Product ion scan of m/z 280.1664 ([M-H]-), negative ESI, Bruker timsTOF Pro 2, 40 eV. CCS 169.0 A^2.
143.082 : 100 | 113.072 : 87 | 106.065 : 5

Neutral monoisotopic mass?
281.1739
Possible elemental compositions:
C14H23N3O3 (-0.9 ppm), C11H24FN3O4 (-5.0 ppm), C13H28ClNO3 (-7.5 ppm), C12H22F3N3O (+7.8 ppm), C10H19N9O (+8.6 ppm); 11 CHNOPSFCl formulas within 10 ppm
Which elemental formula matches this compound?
C14H23N3O3
Proposed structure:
O1CCNC(C(=O)NCc2c(CC)noc2CC)C1C
